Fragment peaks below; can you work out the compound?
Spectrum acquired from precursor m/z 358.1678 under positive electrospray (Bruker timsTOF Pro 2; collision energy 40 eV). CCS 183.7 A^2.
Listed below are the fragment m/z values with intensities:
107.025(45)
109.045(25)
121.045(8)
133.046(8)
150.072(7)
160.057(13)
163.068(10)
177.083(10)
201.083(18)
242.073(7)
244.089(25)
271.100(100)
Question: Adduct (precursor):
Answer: [M+H]+
Question: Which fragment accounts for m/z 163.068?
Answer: C9H8FN2+
Question: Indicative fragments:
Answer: 109.045 = fluorobenzyl
Question: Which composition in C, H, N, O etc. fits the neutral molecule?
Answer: C18H20FN5O2
Question: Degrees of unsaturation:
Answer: 11
Question: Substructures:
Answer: tertiary amine; benzene ring; morpholine; pyrimidine; aryl fluoride
Question: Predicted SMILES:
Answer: Cc1noc2ncnc(NCC(c3ccc(F)cc3)N3CCOCC3)c12
Question: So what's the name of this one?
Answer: N-[2-(4-fluorophenyl)-2-(morpholin-4-yl)ethyl]-3-methyl-[1,2]oxazolo[5,4-d]pyrimidin-4-amine
